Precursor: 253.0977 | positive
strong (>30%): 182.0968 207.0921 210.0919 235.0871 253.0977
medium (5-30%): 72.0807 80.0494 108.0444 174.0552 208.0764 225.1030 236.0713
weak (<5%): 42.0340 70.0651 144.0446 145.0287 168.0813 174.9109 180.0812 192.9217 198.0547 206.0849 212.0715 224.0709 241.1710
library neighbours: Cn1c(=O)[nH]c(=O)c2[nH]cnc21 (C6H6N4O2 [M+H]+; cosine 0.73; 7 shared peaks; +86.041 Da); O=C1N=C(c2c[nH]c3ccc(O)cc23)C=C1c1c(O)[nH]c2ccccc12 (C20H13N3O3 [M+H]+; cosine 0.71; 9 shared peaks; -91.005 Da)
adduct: [M+H]+
neutral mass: 252.0899
candidate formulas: C6H14FN6O2P (+1.7 ppm), C15H12N2O2 (+2.2 ppm), C12H16ClF3 (+4.6 ppm), C7H16N4O4S (+4.8 ppm); 11 CHNOPSFCl formulas within 5 ppm
formula: C15H12N2O2
fragments: 236.0713 C15H10NO2+; 235.0871 C15H11N2O+; 225.1030 C14H13N2O+; 210.0919 C14H12NO+; 207.0921 C14H11N2+; 182.0968 C13H12N+; 174.0552 C10H8NO2+; 80.0494 C5H6N+
neutral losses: H3N (ammonia) to 236.0713, H2O (water) to 235.0871, CO (carbon monoxide) to 225.1030, CHNO (isocyanic acid) to 210.0919
smiles: Cn1cccc1C=C1C(=O)NC(=O)c2ccccc21
instrument: Orbitrap ID-X
collision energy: 30% (normalized)
